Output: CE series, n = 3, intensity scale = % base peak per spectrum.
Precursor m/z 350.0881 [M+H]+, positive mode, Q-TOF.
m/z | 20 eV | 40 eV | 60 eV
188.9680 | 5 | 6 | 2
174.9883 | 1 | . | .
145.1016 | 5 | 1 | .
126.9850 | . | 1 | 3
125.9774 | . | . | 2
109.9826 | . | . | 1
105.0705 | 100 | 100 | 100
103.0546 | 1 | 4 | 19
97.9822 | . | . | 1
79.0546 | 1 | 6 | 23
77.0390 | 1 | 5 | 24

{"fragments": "105.0705 C8H9+; 103.0546 C8H7+; 79.0546 C6H7+; 77.0390 C6H5+", "formula": "C17H19NO3S2", "smiles": "N(Cc1cccc(C)c1)(C(=O)c1sccc1S(C)(=O)=O)C1CC1", "name": "N-cyclopropyl-3-methanesulfonyl-N-[(3-methylphenyl)methyl]thiophene-2-carboxamide"}
